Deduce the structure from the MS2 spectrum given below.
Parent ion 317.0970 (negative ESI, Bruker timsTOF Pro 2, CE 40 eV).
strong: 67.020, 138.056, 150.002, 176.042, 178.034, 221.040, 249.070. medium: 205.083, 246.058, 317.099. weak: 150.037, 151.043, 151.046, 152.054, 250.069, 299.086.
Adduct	[M-H]-
Formula	C16H18N2O3S
Smiles	CCNC(=O)c1c(NC(=O)c2ccco2)sc2c1CCCC2
